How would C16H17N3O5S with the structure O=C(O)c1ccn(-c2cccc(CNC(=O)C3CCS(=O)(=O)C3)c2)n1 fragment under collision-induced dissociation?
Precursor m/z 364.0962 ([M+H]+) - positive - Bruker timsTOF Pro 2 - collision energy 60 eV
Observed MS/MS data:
128.050(17)
155.060(97)
172.087(8)
183.056(11)
184.062(9)
198.066(7)
254.093(100)
272.104(8)
CCS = 175.7
